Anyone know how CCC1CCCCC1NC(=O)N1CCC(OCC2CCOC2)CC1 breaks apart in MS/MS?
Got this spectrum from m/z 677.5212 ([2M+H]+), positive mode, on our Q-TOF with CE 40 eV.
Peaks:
strong (>30%): 186.1494 [C10H20NO2+] 339.2655 [C19H35N2O3+]
medium (5-30%): 229.1534 [C11H21N2O3+]
weak (<5%): 84.0802 [C5H10N+] 110.0604 [C6H8NO+] 212.1293 [C11H18NO3+] 237.1980 [C14H25N2O+]
CCS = 272.4
